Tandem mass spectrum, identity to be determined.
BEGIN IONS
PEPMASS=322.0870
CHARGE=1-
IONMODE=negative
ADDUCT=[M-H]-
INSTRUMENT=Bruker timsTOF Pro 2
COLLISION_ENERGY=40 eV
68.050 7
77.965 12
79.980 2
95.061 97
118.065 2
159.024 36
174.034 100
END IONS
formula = C14H17N3O4S
smiles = Cc1cnn(C)c1S(=O)(=O)NC(Cc1ccccc1)C(=O)O
